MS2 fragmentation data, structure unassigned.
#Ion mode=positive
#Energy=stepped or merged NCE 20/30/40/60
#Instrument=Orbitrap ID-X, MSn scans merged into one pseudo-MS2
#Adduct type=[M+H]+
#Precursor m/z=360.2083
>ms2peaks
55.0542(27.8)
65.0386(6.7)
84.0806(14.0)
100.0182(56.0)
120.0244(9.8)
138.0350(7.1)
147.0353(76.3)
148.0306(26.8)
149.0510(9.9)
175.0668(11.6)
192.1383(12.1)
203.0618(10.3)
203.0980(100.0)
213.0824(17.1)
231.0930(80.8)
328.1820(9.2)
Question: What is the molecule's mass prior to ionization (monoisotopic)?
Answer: 359.2009
Question: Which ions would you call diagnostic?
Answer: 84.0806 = tetrahydropyridinium (piperidine type)
Question: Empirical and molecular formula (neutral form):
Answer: C20H26FN3O2
Question: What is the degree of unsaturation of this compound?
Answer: 9
Question: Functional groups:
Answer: amide, methoxy, aniline nitrogen, nitrile, benzene ring, piperidine, aryl fluoride
Question: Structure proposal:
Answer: N(CC1CCCC1OC)C(=O)C1CCN(c2ccc(C#N)cc2F)CC1
